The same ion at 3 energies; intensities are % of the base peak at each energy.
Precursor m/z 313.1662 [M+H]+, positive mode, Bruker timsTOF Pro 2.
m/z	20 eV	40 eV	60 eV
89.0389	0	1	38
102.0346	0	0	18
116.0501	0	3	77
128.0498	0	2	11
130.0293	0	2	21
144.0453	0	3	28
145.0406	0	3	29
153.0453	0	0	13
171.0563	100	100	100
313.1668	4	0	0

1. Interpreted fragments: 171.0563 C10H7N2O+; 153.0453 C10H5N2+; 144.0453 C9H6NO+; 130.0293 C8H4NO+; 128.0498 C9H6N+; 116.0501 C8H6N+; 102.0346 C7H4N+; 89.0389 C7H5+
2. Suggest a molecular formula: C17H20N4O2
3. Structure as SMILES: CC(=O)N1CCC(NC(=O)c2ccccc2-n2cccn2)CC1
